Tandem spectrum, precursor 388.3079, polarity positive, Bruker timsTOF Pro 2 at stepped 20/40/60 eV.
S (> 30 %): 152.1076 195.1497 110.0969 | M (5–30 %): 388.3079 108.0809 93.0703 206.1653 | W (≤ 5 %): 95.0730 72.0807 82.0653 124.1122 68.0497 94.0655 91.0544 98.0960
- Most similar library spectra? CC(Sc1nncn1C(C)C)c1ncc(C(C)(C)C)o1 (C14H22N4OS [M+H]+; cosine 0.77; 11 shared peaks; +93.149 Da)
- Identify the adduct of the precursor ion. [M+H]+
- Formula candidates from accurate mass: C22H37N5O (+2.1 ppm), C20H42N3O2P (-2.2 ppm), C21H42ClN3O (-2.6 ppm), C22H45NS2 (+3.3 ppm), C22H42FNOS (+9.1 ppm); 9 CHNOPSFCl formulas within 10 ppm
- Proposed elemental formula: C22H37N5O
- Key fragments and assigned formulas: 195.1497 C11H19N2O+, 152.1076 C9H14NO+, 110.0969 C7H12N+
- What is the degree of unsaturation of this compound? 7
- Proposed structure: CCN1CCCC(CN(C)C(C)c2ncc(C(C)(C)C)o2)C1c1cnn(C)c1
